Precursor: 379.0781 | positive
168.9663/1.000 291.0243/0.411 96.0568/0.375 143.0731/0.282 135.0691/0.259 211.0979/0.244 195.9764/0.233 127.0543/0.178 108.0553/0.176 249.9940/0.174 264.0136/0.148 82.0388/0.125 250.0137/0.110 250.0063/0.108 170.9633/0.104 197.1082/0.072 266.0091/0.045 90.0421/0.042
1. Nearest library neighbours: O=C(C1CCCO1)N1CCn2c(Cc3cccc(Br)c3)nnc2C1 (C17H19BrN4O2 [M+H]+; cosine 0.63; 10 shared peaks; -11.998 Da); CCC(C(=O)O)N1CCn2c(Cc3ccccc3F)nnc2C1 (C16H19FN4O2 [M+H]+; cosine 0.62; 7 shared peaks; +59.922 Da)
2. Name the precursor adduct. [M+H]+
3. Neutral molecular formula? C16H19BrN4O2
4. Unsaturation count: 9
5. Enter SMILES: COC(C)C(=O)N1CCn2c(Cc3cccc(Br)c3)nnc2C1
6. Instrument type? Bruker timsTOF Pro 2
7. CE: 60 eV
8. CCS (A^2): 182.6
